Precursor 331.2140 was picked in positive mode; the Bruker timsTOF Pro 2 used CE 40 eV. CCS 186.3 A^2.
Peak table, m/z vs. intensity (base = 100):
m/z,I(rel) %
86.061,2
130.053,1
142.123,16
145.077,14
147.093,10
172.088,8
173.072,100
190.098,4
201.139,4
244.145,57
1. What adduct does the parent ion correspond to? [M+H]+
2. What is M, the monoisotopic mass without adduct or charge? 330.2056
3. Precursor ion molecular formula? C18H27N4O2+
4. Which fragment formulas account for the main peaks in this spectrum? 244.145 C14H18N3O+; 173.072 C10H9N2O+; 147.093 C9H11N2+; 145.077 C9H9N2+; 142.123 C8H16NO+
5. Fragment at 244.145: C14H18N3O+
6. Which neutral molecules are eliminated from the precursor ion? C4H9NO (morpholine) to 244.145
7. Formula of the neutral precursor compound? C18H26N4O2
8. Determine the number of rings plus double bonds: 8
9. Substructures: amide, tertiary amine, benzene ring, morpholine, imidazole
10. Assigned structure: Cc1nc2ccc(C(=O)NC(C)(C)CN3CCOCC3)cc2n1C
